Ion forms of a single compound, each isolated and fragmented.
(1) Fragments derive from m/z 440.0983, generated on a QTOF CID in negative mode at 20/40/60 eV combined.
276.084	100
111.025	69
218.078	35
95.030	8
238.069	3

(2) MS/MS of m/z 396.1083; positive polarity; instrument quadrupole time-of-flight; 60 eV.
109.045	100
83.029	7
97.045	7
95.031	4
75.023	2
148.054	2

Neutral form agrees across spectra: 395.1001 from 440.0983 as [M+HCOO]-; 395.1010 from 396.1083 as [M+H]+.
1. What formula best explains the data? C19H19F2NO4S
2. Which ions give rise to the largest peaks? from the [M+HCOO]- precursor, 276.084 C15H12F2NO2-; 111.025 C6H4FO-; 95.030 C6H4F-
3. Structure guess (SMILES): O=C(COc1ccc(F)cc1)N(Cc1ccccc1F)C1CCS(=O)(=O)C1
